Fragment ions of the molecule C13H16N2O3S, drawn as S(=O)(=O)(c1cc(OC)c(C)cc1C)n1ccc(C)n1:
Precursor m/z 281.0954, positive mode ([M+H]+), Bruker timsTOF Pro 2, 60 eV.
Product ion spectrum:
abundant (over 30%)	91.0548 [C7H7+], 77.0395 [C6H5+]
less abundant (5 to 30%)	103.0549 [C8H7+], 79.0553, 120.0575 [C8H8O+], 105.0705 [C8H9+], 119.0497 [C8H7O+]
low abundance (up to 5%)	135.0817 [C9H11O+]
Collision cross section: 160.3
